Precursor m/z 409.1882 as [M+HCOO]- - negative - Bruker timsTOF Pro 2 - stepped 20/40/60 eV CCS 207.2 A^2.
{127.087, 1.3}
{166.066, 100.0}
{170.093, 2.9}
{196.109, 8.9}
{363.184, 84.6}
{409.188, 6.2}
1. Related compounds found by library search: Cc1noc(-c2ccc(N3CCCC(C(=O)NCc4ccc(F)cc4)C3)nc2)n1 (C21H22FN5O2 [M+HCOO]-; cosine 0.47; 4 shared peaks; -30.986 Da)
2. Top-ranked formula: C21H24N4O2
3. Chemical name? 3-[2-(9H-carbazol-9-yl)ethyl]-1-(1-methyl-6-oxopiperidin-3-yl)urea
4. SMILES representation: CN1CC(NC(=O)NCCn2c3ccccc3c3ccccc32)CCC1=O
